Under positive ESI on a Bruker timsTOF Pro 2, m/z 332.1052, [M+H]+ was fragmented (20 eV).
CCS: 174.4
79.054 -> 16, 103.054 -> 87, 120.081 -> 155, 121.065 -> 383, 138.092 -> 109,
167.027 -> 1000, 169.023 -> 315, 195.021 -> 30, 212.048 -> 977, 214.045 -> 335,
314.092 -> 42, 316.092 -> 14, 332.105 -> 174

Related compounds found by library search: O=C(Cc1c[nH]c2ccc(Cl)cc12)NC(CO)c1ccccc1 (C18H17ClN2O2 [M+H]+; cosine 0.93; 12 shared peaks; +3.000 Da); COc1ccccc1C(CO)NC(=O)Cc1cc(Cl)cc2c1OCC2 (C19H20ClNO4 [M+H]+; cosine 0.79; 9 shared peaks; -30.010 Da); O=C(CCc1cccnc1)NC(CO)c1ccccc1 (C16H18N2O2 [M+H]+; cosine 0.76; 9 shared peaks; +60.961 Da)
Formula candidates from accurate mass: C18H18ClNO3 (+1.2 ppm), C10H22ClN3O5S (+3.2 ppm), C14H11F2N7O (-4.2 ppm), C11H14F5N3O3 (+7.2 ppm), C9H11F2N9O3 (+7.9 ppm); 70 CHNOPSFCl formulas within 10 ppm
Which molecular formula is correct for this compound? C18H18ClNO3
Which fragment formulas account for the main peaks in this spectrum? 212.048 C10H11ClNO2+, 167.027 C9H8ClO+, 138.092 C8H12NO+, 121.065 C8H9O+, 120.081 C8H10N+
Deduced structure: O=C(Cc1cc(Cl)cc2c1OCC2)NC(CO)c1ccccc1
Can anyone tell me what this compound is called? 2-(5-chloro-2,3-dihydro-1-benzofuran-7-yl)-N-[(1S)-2-hydroxy-1-phenylethyl]acetamide
